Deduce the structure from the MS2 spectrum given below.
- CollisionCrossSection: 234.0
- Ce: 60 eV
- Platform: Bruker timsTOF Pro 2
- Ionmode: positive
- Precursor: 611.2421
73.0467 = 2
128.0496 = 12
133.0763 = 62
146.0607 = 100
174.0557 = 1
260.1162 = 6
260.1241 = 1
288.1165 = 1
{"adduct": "[2M+H]+", "formula": "C18H15N3O2", "rdbe": "13", "smiles": "O=C1CC(C(=O)Nc2ccc3[nH]ccc3c2)c2ccccc2N1"}
